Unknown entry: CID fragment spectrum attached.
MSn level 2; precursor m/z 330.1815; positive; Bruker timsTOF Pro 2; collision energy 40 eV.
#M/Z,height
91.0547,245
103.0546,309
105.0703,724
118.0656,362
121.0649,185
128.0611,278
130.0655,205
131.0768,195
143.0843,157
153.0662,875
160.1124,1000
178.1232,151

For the [M+H]+ case the neutral comes to 330.1815 - 1.0073 = 329.1742 Da.
Candidates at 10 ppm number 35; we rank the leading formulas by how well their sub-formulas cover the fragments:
C18H23N3O3 +0.9 ppm, 87%
C12H24N7O2P +4.0 ppm, 87%
C11H20FN9O2 +5.5 ppm, 87%
Result: C18H23N3O3 (+0.9 ppm, RDBE 9). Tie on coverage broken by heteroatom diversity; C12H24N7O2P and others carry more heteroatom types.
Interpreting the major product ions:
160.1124 C11H14N+, loss of C7H10N2O3
153.0662 C7H9N2O2+, loss of C11H15NO
128.0611 C10H8+, loss of C8H16N3O3
118.0656 C8H8N+, loss of C10H16N2O3
105.0703 C8H9+, loss of C10H15N3O3
103.0546 C8H7+, loss of C10H17N3O3
91.0547 C7H7+, loss of C11H17N3O3; benzyl/tropylium
Matched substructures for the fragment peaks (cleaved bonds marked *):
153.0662 *C(=O)Nc1cc(C(C)C)on1
105.0703 *CC(*)c1ccccc1
103.0546 *CC(*)c1ccccc1
91.0547 *C(*)c1ccccc1
Our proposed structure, CC1CN(C(=O)Nc2cc(C(C)C)on2)CC(c2ccccc2)O1, matches the formula C18H23N3O3.
